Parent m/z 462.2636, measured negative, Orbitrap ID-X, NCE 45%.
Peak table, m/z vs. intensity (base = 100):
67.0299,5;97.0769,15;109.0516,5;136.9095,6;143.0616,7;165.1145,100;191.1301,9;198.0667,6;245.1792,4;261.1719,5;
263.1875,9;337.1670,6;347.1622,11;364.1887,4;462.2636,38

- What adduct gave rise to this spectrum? [M-H]-
- What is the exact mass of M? 463.2696
- Formulas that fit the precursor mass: C30H38FNS (0.0 ppm), C15H40ClFN9O2P (-1.4 ppm), C25H33N7O2 (+2.8 ppm), C24H43ClFNO2S (+4.7 ppm); 44 CHNOPSFCl formulas within 5 ppm
- Neutral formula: C25H33N7O2
- Tentative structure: C1(O)CCC(Nc2nc(NCCCC)ncc2C(=O)NCc2ccc(-n3ccnc3)cc2)CC1
